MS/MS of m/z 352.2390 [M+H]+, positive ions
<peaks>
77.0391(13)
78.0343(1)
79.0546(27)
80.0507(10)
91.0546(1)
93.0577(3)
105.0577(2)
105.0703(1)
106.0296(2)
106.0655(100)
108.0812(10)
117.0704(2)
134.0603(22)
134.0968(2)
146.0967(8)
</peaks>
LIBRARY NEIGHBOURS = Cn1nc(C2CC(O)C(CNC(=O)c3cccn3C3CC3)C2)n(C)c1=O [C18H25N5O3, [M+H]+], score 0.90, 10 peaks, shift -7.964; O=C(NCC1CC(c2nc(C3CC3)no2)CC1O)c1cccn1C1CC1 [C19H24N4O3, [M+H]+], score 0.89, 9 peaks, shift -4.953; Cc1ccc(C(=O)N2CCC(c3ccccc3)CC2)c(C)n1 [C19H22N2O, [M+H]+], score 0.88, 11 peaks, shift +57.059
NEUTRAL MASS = 351.2311
CANDIDATE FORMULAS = C22H29N3O (+1.9 ppm), C18H35ClFNO2 (-6.6 ppm), C11H29N9O4 (-7.2 ppm); 17 CHNOPSFCl formulas within 10 ppm
FORMULA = C22H29N3O
DIAGNOSTIC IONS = 77.0391 = phenyl
SMILES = C1CC1c1[nH]ccc1C(=O)NCC(C(C)C)N1CCc2ccccc2C1
INSTRUMENT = Bruker timsTOF Pro 2
COLLISION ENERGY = 60 eV
CCS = 189.4
